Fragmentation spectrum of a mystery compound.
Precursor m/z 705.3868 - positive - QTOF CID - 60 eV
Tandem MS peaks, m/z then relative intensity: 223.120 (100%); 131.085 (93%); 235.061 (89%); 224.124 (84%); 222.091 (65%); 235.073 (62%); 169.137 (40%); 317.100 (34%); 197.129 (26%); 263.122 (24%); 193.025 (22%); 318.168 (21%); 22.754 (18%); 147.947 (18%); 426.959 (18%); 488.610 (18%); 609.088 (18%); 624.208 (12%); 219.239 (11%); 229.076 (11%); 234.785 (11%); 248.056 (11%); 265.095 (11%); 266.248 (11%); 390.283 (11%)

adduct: [2M+H]+
formula: C20H24N4O2
smiles: O=C(c1cn(C2CCOC2)nn1)N(C1CC1)C1CCCc2ccccc21
